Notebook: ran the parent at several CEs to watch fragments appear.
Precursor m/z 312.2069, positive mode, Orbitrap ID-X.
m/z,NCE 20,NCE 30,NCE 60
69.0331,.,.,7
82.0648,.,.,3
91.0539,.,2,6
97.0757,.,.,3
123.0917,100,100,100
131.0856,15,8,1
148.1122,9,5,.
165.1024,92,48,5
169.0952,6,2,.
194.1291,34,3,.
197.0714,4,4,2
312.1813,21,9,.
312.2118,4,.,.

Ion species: [M+H]+. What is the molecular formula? C19H25N3O. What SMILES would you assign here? Cc1n[nH]c(C)c1C(C)CC(=O)N1CC(C)C1c1ccccc1.
